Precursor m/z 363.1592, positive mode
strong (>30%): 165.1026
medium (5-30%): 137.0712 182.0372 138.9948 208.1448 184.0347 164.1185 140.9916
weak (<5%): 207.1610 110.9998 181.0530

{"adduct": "[M+H]+", "neutral_mass": "362.1510", "formula": "C18H23ClN4O2", "precursor_ion": "C18H24ClN4O2+", "fragments": "208.1448 C11H18N3O+, 182.0372 C9H9ClNO+, 165.1026 C9H13N2O+, 138.9948 C7H4ClO+, 137.0712 C7H9N2O+", "smiles": "CCn1nc(C(C)C)cc1C(=O)NCCNC(=O)c1ccccc1Cl", "instrument": "Bruker timsTOF Pro 2", "collision_energy": "40 eV", "ccs": "190.6"}
